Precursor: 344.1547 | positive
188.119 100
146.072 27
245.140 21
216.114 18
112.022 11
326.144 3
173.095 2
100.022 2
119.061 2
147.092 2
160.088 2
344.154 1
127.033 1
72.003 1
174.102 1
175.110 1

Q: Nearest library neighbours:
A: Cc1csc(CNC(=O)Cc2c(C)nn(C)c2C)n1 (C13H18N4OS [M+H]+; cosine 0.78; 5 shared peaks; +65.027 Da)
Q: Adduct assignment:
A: [M+H]+
Q: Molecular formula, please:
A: C17H21N5OS
Q: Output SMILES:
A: n1(C)nc(C)c2c(C(=O)NCc3nc(C)cs3)cc(C(C)C)nc21
Q: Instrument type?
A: Bruker timsTOF Pro 2
Q: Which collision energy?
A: 40 eV
Q: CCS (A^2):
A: 188.9
